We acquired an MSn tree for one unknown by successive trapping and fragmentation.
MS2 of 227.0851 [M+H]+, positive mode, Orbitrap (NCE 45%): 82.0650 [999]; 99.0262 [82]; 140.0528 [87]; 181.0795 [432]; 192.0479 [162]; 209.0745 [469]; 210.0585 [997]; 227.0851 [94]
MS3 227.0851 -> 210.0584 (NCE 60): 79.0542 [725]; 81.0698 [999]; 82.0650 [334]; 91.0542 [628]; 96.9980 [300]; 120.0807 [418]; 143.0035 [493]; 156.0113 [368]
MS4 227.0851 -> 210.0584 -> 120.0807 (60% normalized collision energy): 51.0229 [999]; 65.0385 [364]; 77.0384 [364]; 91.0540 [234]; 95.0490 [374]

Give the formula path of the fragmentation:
C10H15N2O2S+ -(H3N)-> C10H12NO2S+
Empirical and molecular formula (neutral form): C10H14N2O2S
What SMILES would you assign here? O=C(O)c1csc(CC2CCNCC2)n1
